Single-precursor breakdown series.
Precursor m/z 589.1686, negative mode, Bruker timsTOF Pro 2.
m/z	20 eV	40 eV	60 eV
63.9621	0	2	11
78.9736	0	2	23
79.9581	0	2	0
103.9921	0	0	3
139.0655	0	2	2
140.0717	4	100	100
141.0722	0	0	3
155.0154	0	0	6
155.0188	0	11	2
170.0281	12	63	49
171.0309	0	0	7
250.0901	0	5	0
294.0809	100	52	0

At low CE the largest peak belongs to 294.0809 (C14H16NO4S-); by high CE, 140.0717 (C7H10NO2-) is largest.
Q: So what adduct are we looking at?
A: [2M-H]-
Q: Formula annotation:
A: C14H17NO4S
Q: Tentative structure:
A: O=C(O)C1CC1C1CC1NS(=O)(=O)Cc1ccccc1
